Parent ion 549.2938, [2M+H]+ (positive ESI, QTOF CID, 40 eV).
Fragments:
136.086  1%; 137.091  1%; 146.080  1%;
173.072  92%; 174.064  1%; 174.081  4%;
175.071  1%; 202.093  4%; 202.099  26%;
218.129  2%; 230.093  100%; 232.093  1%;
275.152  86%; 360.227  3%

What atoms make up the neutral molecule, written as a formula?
C14H18N4O2
Identify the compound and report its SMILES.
Cc1nc2cc(C(=O)NCC(=O)N(C)C)ccc2n1C
